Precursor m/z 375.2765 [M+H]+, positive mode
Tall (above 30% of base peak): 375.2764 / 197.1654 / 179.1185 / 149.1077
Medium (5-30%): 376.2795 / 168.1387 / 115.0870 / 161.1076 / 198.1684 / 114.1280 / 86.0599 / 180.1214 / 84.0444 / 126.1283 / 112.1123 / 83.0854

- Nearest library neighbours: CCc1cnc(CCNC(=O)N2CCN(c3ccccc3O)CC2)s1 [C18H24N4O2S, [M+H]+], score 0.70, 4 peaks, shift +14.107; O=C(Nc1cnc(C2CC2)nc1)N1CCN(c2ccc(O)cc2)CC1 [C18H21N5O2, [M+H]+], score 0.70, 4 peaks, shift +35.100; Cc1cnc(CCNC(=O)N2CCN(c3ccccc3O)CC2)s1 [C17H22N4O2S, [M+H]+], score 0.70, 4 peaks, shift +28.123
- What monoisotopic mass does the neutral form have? 374.2682
- Candidate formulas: C18H35FN4O3 (-0.3 ppm), C21H34N4O2 (+2.8 ppm), C18H38N4O2S (-6.2 ppm), C13H33F3N8O (-9.9 ppm); 18 CHNOPSFCl formulas within 10 ppm
- Assigned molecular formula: C21H34N4O2
- Molecular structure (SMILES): CN(CCC(=O)N1CCc2c(ncn2C)C12CCOCC2)C1CCCCC1
- MS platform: Bruker timsTOF Pro 2
- Energy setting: stepped 20/40/60 eV
- Collision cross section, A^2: 198.1
